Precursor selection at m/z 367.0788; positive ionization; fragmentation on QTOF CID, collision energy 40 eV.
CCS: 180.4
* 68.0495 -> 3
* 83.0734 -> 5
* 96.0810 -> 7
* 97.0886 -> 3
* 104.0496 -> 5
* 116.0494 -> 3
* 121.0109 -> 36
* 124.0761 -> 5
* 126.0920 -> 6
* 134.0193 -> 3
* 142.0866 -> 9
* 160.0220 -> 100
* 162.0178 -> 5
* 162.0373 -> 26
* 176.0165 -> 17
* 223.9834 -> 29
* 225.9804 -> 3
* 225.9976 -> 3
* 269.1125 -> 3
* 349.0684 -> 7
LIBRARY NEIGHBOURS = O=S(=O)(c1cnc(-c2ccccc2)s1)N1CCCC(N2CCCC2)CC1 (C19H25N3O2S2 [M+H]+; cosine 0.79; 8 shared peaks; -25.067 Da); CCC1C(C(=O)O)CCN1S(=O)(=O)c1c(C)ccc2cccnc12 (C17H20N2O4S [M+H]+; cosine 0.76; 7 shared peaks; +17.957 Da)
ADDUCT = [M+H]+
CANDIDATE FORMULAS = C9H24ClN4O3PS2 (-0.2 ppm), C16H18N2O4S2 (+2.0 ppm), C16H18F4OS2 (-5.5 ppm), C10H16Cl2F4N6 (-9.4 ppm); 162 CHNOPSFCl formulas within 10 ppm
FORMULA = C16H18N2O4S2
FRAGMENTS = 349.0684 C16H17N2O3S2+; 223.9834 C9H6NO2S2+; 162.0373 C9H8NS+; 160.0220 C9H6NS+; 142.0866 C7H12NO2+; 126.0920 C7H12NO+; 124.0761 C7H10NO+; 96.0810 C6H10N+
SMILES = O=C(O)CC1CCCN(S(=O)(=O)c2csc(-c3ccccc3)n2)C1
